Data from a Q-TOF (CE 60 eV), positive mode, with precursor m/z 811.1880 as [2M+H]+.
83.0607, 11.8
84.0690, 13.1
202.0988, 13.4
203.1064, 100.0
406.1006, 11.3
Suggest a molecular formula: C19H20ClN3O3S
functional_groups: sulfonamide; benzene ring; pyrazole; aryl chloride
Canonical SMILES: Cc1cc(S(=O)(=O)Nc2c(C)n(C)n(-c3ccccc3)c2=O)c(C)cc1Cl
